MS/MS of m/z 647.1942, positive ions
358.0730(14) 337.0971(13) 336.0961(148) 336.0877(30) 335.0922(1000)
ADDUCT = [2M+Na]+
FORMULA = C16H13FN4O2
PRECURSOR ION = C32H26F2N8NaO4+
INSTRUMENT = Bruker timsTOF Pro 2
COLLISION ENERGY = 20/40/60 eV combined
CCS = 235.6
